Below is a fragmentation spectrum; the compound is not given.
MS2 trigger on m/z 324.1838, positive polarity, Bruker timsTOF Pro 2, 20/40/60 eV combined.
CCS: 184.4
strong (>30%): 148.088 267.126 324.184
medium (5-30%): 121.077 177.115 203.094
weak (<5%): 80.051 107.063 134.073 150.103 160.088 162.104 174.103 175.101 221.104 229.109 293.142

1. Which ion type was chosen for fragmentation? [M+H]+
2. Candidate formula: C15H22FN5O2
3. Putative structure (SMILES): CN1CCN(c2ncc3c(n2)CCN(C(=O)OCCF)C3)CC1
